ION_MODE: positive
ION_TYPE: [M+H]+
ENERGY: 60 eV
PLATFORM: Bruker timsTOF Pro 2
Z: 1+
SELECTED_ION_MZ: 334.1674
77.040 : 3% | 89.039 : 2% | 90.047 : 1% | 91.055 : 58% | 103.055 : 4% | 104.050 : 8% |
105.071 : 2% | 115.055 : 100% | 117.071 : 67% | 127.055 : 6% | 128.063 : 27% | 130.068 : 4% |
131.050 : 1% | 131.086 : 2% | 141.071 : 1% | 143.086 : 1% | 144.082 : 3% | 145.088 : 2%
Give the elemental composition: C19H19N5O
Resolved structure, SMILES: CC(C(=O)NCC1Cc2ccccc21)n1nnc(-c2ccccc2)n1
